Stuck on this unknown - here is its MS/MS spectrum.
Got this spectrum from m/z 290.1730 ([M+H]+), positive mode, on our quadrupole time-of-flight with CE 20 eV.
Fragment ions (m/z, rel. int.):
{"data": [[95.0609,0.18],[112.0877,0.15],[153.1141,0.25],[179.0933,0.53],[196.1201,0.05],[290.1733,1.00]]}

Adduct [M+H]+ -> M = 290.1730 - 1.0073 = 289.1657 Da
Elemental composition C13H19N7O (+2.1 ppm, RDBE 8), picked from 15 formulas within 10 ppm.
Product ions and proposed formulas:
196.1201 C8H14N5O+, loss of C5H6N2
179.0933 C8H11N4O+, loss of C5H9N3
153.1141 C7H13N4+, loss of C6H7N3O
112.0877 C5H10N3+, loss of C8H10N4O
95.0609 C5H7N2+, loss of C8H13N5O
Annotation: CN1CCn2nc(NC(=O)NCCc3cn[nH]c3)cc2C1, C13H19N7O
